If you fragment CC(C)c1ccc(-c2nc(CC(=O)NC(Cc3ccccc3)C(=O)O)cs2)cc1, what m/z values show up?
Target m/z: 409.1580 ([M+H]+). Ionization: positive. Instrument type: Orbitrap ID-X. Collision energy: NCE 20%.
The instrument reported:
120.081 5 C8H10N+
166.086 3 C9H12NO2+
216.084 29 C13H14NS+
244.079 28 C14H14NOS+
262.089 42
363.153 52 C22H23N2OS+
409.159 100 C23H25N2O3S+
